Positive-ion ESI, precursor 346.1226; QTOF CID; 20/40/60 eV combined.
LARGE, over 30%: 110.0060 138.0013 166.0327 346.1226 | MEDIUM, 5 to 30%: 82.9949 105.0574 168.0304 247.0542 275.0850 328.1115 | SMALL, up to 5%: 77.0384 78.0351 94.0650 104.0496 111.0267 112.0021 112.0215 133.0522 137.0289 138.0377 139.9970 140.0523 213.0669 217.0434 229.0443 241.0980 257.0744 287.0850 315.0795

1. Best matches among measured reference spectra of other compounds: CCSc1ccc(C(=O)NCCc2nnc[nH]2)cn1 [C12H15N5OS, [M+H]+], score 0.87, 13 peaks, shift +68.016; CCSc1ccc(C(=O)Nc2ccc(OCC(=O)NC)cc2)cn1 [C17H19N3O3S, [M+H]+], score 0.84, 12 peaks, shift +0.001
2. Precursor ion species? [M+H]+
3. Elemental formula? C17H19N3O3S
4. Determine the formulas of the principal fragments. 166.0327 C8H8NOS+, 138.0013 C6H4NOS+, 110.0060 C5H4NS+
5. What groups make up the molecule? amide, thioether, benzene ring, pyridine
6. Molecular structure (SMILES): c1(NC(=O)c2ccc(SCC)nc2)cccc(OCC(=O)NC)c1
